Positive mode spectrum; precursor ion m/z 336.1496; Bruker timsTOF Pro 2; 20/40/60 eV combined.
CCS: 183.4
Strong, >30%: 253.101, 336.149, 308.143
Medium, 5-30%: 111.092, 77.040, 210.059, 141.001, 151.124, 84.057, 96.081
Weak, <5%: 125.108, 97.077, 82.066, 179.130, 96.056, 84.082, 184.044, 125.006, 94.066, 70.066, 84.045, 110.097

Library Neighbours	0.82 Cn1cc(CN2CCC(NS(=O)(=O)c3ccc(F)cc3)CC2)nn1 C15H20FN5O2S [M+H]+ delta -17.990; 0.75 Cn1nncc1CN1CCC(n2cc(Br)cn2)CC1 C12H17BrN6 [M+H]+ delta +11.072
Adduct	[M+H]+
Candidate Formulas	C9H20F3N5O5 (+2.0 ppm), C15H21N5O2S (+2.2 ppm), C20H18FN3O (-3.2 ppm), C14H23ClFN3O3 (+3.4 ppm), C12H25N5O2S2 (-7.9 ppm); 48 CHNOPSFCl formulas within 10 ppm
Formula	C15H21N5O2S
Rdbe	8
Smiles	Cn1nncc1CN1CCC(NS(=O)(=O)c2ccccc2)CC1
